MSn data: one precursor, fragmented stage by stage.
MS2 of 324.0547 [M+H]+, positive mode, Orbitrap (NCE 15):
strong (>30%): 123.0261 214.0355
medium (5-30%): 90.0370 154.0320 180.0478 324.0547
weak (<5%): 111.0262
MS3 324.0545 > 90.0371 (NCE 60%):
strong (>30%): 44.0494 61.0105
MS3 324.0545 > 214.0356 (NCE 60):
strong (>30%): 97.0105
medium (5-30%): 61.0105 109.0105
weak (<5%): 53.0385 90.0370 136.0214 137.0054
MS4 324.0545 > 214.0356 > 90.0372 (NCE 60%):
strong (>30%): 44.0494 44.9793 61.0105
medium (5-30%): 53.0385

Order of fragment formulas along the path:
C15H18NOS3+ -(C12H10OS2)-> C3H8NS+
C15H18NOS3+ -(C6H6S)-> C9H12NOS2+ -(C6H4OS)-> C3H8NS+
- Molecular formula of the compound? C15H17NOS3
- Report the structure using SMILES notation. O=C(Cc1cccs1)N1CCSC(c2cccs2)CC1
